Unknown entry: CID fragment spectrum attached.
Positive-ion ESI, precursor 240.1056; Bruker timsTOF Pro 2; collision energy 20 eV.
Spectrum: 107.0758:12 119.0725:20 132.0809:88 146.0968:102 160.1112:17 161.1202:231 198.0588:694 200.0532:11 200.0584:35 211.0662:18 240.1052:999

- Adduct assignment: [M+H-CH3OH]+
- Monoisotopic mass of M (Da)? 271.1242
- Annotate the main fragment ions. 198.0588 C9H12NO2S+, 161.1202 C11H15N+, 146.0968 C10H12N+, 132.0809 C9H10N+
- Any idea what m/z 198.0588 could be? C9H12NO2S+
- Anyone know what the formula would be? C13H21NO3S
- Deduced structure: CCC(COC)Nc1ccc(C)c(S(C)(=O)=O)c1
